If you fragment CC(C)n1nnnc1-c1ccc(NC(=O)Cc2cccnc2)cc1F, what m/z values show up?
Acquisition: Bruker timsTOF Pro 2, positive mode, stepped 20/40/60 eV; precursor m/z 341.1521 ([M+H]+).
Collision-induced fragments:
m/z & intensidad \\
271.099 & 100 \\
120.045 & 47 \\
93.058 & 43 \\
341.152 & 17 \\
92.050 & 16 \\
299.105 & 11 \\
256.088 & 10 \\
111.048 & 7 \\
313.145 & 5 \\
152.062 & 4 \\
Collision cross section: 173.5
